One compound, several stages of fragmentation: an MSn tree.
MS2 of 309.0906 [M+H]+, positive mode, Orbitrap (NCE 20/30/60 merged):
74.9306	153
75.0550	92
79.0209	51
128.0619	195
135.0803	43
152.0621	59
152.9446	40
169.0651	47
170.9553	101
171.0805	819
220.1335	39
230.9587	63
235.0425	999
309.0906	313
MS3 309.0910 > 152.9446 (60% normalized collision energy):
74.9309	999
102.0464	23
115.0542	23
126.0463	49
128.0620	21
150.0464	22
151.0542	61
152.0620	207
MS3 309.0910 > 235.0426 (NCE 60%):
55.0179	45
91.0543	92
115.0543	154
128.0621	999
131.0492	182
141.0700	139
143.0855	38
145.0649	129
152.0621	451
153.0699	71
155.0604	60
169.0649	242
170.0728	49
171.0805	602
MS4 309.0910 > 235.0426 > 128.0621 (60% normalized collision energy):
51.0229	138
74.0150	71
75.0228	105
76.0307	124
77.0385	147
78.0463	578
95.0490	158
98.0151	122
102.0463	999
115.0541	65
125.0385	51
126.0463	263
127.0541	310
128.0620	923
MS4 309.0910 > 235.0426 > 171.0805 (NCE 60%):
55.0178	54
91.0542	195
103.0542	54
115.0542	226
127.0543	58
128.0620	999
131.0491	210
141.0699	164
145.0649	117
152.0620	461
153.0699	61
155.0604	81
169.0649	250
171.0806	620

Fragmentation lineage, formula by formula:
C14H17N2O4S+ -(C2H6N2O)-> C12H11O3S+ -(C2H3O3S)-> C10H8+
C14H17N2O4S+ -(C2H6N2O)-> C12H11O3S+ -(O2S)-> C12H11O+
Assigned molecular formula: C14H16N2O4S. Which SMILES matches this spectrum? CN1C(=O)NC2c3ccccc3OC13CCCS(=O)(=O)C23.
